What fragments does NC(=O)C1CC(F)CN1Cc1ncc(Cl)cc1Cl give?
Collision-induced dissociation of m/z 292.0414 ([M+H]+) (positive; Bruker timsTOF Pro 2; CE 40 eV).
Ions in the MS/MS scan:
strong (>30%): 159.972
medium (5-30%): 247.021 227.015 123.996
weak (<5%): 177.983 147.972
CCS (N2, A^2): 159.7
